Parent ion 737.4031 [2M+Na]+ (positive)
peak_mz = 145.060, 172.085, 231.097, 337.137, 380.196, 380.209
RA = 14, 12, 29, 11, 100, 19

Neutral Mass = 357.2052
Formula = C20H27N3O3
Smiles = COC(=O)C1CCc2nnc(COc3cc(C)ccc3C(C)C)n2CC1
Name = methyl 3-{[5-methyl-2-(propan-2-yl)phenoxy]methyl}-5H,6H,7H,8H,9H-[1,2,4]triazolo[4,3-a]azepine-7-carboxylate
Instrument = Bruker timsTOF Pro 2
Collision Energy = 60 eV
Ccs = 282.2
